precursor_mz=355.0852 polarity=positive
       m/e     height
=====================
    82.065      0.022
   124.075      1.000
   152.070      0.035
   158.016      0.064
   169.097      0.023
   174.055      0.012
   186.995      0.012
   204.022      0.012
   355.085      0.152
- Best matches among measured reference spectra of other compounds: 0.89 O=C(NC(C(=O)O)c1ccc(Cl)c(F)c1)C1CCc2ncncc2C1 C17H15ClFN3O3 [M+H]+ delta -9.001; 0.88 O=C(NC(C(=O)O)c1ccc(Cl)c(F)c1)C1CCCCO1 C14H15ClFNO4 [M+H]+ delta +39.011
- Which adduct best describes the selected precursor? [M+H]+
- Possible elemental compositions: C8H20ClFN4O6S (+0.9 ppm), C16H16ClFN2O4 (-1.0 ppm), C12H14F4N4O2S (+1.6 ppm), C12H17F2N2O6P (-3.7 ppm), C10H19N4O6PS (+4.6 ppm); 63 CHNOPSFCl formulas within 5 ppm
- What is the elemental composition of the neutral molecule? C16H16ClFN2O4
- Note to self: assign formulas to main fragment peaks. 158.016 C7H6ClFN+; 152.070 C8H10NO2+; 124.075 C7H10NO+
- 2D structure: Cc1noc(C)c1C(C)C(=O)NC(C(=O)O)c1ccc(Cl)c(F)c1
- Instrument: Orbitrap ID-X
- Energy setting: NCE 20%
